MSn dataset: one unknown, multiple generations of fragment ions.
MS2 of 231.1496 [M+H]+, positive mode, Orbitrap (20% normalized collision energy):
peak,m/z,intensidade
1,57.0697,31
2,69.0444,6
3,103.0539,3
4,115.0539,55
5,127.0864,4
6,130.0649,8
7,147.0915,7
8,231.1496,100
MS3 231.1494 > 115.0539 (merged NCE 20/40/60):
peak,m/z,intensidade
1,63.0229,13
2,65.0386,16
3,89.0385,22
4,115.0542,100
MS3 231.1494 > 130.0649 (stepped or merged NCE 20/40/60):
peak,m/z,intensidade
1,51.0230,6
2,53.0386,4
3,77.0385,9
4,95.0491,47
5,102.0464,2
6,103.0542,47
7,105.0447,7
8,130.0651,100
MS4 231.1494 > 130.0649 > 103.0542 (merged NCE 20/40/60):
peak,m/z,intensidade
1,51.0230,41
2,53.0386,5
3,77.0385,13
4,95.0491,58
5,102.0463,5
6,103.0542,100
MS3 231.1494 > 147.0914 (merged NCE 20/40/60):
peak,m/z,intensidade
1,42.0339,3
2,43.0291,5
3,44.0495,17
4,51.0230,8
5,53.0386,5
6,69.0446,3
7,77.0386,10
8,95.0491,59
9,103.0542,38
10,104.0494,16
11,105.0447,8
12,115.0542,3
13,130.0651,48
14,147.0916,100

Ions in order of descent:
C14H19N2O+ -(C5H12N2O)-> C9H7+
C14H19N2O+ -(C5H11NO)-> C9H8N+ -(CHN)-> C8H7+
C14H19N2O+ -(C5H8O)-> C9H11N2+
Formula: C14H18N2O. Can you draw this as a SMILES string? C1C=NN(C(=O)C(C)(C)C)C1c1ccccc1.
